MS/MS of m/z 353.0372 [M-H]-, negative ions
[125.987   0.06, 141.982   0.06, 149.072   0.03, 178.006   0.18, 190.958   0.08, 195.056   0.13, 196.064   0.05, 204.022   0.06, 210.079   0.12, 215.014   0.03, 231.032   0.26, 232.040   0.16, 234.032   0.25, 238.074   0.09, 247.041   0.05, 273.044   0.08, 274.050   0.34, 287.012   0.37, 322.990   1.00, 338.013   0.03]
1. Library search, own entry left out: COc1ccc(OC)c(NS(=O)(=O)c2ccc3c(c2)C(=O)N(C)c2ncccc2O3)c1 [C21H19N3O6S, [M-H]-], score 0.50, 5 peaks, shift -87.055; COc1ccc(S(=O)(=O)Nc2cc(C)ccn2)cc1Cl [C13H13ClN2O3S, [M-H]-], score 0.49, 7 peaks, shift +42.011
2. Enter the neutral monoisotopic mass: 354.0441
3. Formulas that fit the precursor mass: C14H7FN8OS (-0.8 ppm), C15H15ClN2O4S (+1.0 ppm), C8H17F2N2O7PS (-4.9 ppm), C15H14O8S (+10.0 ppm); 156 CHNOPSFCl formulas within 10 ppm
4. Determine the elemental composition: C15H15ClN2O4S
5. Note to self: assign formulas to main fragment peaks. 322.990 C13H8ClN2O4S-, 247.041 C13H11O3S-, 190.958 C6H4ClO3S-
6. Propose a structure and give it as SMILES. S(=O)(=O)(Nc1ccc(NC(C)=O)cc1)c1ccc(Cl)c(OC)c1
7. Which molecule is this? N-[4-(4-chloro-3-methoxybenzenesulfonamido)phenyl]acetamide
8. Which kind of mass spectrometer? Bruker timsTOF Pro 2
9. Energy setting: 40 eV
10. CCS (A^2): 192.4
